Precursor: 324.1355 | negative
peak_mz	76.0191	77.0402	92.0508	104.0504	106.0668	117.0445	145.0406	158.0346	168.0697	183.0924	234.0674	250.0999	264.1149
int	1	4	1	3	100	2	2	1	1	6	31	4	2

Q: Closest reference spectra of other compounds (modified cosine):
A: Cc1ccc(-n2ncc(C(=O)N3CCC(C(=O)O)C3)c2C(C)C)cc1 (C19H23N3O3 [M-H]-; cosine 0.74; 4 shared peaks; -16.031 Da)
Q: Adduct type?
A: [M-H]-
Q: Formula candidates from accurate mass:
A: C18H19N3O3 (+0.4 ppm), C15H20FN3O4 (-3.1 ppm), C10H24ClN7OS (-7.3 ppm), C15H29Cl2NS (+9.2 ppm); 39 CHNOPSFCl formulas within 10 ppm
Q: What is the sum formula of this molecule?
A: C18H19N3O3
Q: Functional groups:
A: carboxylic acid, amide, aniline nitrogen, benzene ring, pyridine, pyrrolidine
Q: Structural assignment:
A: CN(c1ccccc1)c1ccc(C(=O)N2CCCC2C(=O)O)cn1
Q: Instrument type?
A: Bruker timsTOF Pro 2
Q: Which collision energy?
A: 60 eV
Q: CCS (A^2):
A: 186.4
